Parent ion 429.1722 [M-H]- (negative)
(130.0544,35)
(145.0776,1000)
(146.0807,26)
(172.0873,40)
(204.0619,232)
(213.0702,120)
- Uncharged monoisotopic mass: 430.1787
- Formulas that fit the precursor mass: C20H26N6O3S (+1.8 ppm), C21H27N4O4P (+5.8 ppm), C17H28Cl2N8O (+7.4 ppm); 165 CHNOPSFCl formulas within 10 ppm
- Which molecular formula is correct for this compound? C20H26N6O3S
- Which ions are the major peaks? 213.0702 C9H13N2O2S-; 204.0619 C10H10N3S-
- What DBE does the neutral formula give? 11
- Functional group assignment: amide; imide; urea; thioether; benzene ring
- Structure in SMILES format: CCc1ccccc1-n1cnnc1SCC(=O)NC1CCC(C(=O)NC(N)=O)CC1
- Any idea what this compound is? N-{4-[(carbamoylamino)carbonyl]cyclohexyl}-2-{[4-(2-ethylphenyl)-4H-1,2,4-triazol-3-yl]sulfanyl}acetamide
- Instrument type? Bruker timsTOF Pro 2
- CE: 40 eV
- Collision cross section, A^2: 197.0
